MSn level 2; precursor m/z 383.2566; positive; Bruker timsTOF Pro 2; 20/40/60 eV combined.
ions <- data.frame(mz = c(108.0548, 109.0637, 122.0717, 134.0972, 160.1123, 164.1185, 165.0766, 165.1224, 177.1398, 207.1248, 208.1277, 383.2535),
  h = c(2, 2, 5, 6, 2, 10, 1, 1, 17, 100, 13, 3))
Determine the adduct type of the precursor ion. [M+H]+
Neutral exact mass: 382.2481
From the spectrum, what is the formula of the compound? C21H30N6O
Unsaturation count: 10
Structure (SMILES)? CN1CCN(C(=O)NCCc2nnc3n2CCCCC3)C(c2ccccc2)C1
